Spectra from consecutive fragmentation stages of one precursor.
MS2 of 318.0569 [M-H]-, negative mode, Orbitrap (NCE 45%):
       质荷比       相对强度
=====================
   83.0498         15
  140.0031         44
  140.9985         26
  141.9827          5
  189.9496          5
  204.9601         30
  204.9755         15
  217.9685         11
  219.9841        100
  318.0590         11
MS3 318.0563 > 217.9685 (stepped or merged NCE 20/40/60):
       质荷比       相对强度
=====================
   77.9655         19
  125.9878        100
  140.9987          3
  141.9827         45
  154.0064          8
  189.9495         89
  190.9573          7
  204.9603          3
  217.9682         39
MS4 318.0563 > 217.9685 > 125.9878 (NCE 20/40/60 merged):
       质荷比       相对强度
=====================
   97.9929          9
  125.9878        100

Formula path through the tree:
C13H17ClNO4S- -(C6H12O)-> C7H5ClNO3S- -(CH2NO2S)-> C6H3ClO-
1. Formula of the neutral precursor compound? C13H18ClNO4S
2. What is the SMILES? COc1ccc(S(=O)(=O)NCCC(O)C2CC2)cc1Cl
